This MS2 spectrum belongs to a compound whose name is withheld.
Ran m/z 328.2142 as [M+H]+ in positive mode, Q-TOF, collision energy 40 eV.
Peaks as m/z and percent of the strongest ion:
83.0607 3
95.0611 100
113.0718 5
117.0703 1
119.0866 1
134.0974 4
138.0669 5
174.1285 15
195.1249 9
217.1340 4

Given [M+H]+, one obtains M = 328.2142 - 1.0073 = 327.2069 Da.
Q: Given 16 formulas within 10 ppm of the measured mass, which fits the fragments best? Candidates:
C15H26FN5O2 -0.4 ppm, 99%
C18H25N5O +3.1 ppm, 97%
C15H29N5OS -7.2 ppm, 97%
Parsimony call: C18H25N5O (+3.1 ppm, RDBE 9) beats C15H26FN5O2, which covers the fragments equally but needs more heteroatom kinds.
Breaking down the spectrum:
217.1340 C13H17N2O+, loss of C5H9N3
195.1249 C9H15N4O+, loss of C9H11N
174.1285 C12H16N+, loss of C6H10N4O
138.0669 C6H8N3O+, loss of C12H18N2
134.0974 C9H12N+, loss of C9H14N4O
113.0718 C5H9N2O+, loss of C13H17N3
95.0611 C5H7N2+, loss of C13H19N3O
83.0607 C4H7N2+, loss of C14H19N3O
The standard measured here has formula C18H25N5O and structure CC(CNC(=O)NCc1ccnn1C)N1CCc2ccccc2C1.
